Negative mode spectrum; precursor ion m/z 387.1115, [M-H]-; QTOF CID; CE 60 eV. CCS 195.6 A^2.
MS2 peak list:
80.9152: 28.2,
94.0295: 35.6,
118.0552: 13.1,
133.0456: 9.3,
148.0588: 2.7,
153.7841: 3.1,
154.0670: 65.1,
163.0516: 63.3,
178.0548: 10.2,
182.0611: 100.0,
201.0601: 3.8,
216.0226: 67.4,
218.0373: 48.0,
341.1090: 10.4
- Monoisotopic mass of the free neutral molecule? 388.1190
- Parent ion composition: C20H20ClN2O4-
- Write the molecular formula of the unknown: C20H21ClN2O4
- Rings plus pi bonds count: 11
- Moieties: carboxylic acid; amide; benzene ring; pyridine; piperidine; aryl chloride
- Tentative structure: CC1CCC(C(=O)O)CN1C(=O)c1ccc(=O)n(Cc2ccccc2Cl)c1
